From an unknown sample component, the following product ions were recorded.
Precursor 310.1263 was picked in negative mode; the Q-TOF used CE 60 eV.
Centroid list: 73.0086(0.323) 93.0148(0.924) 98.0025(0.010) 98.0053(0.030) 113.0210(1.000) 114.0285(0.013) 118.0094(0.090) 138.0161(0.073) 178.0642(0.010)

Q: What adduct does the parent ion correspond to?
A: [M-H]-
Q: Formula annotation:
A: C16H19F2NO3
Q: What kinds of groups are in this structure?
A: ester, amide, methoxy, benzene ring, aryl fluoride
Q: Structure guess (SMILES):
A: COC(=O)C1(NC(=O)c2ccc(F)c(F)c2)CCC(C)CC1
Q: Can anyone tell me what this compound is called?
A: methyl 1-(3,4-difluorobenzamido)-4-methylcyclohexane-1-carboxylate
